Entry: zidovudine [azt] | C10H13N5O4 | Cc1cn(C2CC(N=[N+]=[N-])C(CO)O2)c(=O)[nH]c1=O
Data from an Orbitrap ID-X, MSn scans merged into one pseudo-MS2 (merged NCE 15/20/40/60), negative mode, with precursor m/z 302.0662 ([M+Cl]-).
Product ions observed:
41.9982 / 100 | 223.0715 / 59 | 266.0885 / 89
